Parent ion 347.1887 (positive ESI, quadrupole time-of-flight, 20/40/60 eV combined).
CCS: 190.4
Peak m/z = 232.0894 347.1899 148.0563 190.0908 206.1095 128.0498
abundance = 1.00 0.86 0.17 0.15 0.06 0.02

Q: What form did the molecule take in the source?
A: [M+H]+
Q: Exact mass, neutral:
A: 346.1805
Q: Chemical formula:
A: C18H23FN4O2
Q: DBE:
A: 9
Q: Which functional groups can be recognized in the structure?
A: urea; benzene ring; imidazole; aryl fluoride
Q: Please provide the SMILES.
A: Cc1nccn1-c1ccc(CNC(=O)NC(C)C2CCCO2)cc1F
